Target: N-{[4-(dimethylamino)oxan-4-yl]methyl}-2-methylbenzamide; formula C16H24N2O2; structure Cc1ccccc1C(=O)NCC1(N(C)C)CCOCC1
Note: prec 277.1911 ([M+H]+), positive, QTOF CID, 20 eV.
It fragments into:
96.0816 41 C6H10N+
97.0654 131 C6H9O+
119.0501 394 C8H7O+
136.0768 37 C8H10NO+
202.1233 98 C13H16NO+
232.1339 999 C14H18NO2+
277.1914 483 C16H25N2O2+
